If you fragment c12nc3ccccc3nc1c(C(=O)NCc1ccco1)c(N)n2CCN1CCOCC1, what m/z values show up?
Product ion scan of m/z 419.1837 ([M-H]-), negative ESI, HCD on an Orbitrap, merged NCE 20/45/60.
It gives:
168.0559/4 C10H6N3-
182.0589/3
183.0668/22 C10H7N4-
193.0511/2 C11H5N4-
196.0745/12
209.0460/6 C11H5N4O-
209.0824/14 C12H9N4-
296.1508/100 C16H18N5O-
306.0989/8 C16H12N5O2-
419.1837/69 C22H23N6O3-
